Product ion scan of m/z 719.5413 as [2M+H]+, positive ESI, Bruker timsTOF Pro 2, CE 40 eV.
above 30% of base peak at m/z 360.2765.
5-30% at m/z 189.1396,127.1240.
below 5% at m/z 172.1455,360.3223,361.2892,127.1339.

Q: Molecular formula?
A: C20H33N5O
Q: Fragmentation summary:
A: 360.2765 C20H34N5O+, 189.1396 C12H17N2+, 172.1455 C8H18N3O+, 127.1240 C7H15N2+
Q: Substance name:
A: N-(2-cyclopentyl-4,5,6,7-tetrahydro-2H-indazol-7-yl)-2-(4-methylpiperazin-1-yl)propanamide
Q: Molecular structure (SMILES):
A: CC(C(=O)NC1CCCc2cn(C3CCCC3)nc21)N1CCN(C)CC1
